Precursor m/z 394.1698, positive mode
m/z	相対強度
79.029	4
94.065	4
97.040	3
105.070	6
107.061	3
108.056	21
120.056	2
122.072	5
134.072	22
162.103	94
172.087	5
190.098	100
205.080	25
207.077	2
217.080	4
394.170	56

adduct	[M+H]+
candidate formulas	C11H28ClN5O8 (-0.3 ppm), C21H23N5OS (+0.5 ppm), C12H29ClFN5O4S (+3.2 ppm); 102 CHNOPSFCl formulas within 10 ppm
formula	C21H23N5OS
precursor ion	C21H24N5OS+
smiles	Cc1ccccc1Cc1cnc(NC(=O)C2CCCN(c3cnccn3)C2)s1
instrument	Bruker timsTOF Pro 2
collision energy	20/40/60 eV combined
ccs	193.8
